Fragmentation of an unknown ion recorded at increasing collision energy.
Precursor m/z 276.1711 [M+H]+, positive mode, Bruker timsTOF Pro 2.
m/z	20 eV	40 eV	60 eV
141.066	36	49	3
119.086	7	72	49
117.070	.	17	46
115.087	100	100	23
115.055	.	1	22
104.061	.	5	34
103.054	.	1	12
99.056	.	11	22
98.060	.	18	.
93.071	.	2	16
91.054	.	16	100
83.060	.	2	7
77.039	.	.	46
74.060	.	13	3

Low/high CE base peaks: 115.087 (C5H11N2O+) / 91.054 (C7H7+).
Formula	C15H21N3O2
Smiles	CC(=O)NC1CN(C(=O)NCCc2ccc(C)cc2)C1
